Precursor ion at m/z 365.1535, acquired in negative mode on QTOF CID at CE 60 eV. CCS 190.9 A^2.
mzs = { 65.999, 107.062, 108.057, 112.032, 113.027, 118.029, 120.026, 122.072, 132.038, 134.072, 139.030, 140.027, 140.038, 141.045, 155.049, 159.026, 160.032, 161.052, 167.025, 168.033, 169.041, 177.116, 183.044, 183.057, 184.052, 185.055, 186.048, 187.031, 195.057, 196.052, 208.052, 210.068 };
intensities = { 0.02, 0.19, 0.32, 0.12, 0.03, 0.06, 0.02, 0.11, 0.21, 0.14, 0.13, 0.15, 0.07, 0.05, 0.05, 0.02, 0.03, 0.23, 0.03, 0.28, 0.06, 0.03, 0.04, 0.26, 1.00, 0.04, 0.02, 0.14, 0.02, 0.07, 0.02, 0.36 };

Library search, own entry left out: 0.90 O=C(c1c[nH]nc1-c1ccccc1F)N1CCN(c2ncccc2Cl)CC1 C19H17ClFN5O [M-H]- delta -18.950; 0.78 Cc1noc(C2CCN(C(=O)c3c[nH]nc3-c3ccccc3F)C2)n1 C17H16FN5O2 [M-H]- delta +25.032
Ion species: [M-H]-
Neutral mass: 366.1604
Candidate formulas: C19H19FN6O (+0.9 ppm), C18H23F5O2 (-2.9 ppm), C11H26F3N4O4P (-9.8 ppm); 78 CHNOPSFCl formulas within 10 ppm
What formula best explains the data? C19H19FN6O
Total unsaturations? 13
Substructures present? amide; benzene ring; piperazine; pyrazole; pyrimidine; aryl fluoride
Canonical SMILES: c1cnc(C)nc1N1CCN(C(=O)c2c[nH]nc2-c2ccccc2F)CC1
